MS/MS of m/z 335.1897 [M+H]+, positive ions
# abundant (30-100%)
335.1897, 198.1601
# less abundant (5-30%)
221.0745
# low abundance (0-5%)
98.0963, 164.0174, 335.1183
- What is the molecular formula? C17H26N4OS
- What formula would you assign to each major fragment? 221.0745 C11H13N2OS+; 198.1601 C10H20N3O+; 98.0963 C6H12N+
- Compound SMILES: CCN1CCN(CCCNC(=O)c2cc3sccc3n2C)CC1
- Name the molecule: N-[3-(4-ethylpiperazin-1-yl)propyl]-4-methyl-4H-thieno[3,2-b]pyrrole-5-carboxamide
- MS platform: Orbitrap ID-X
- CE: NCE 20
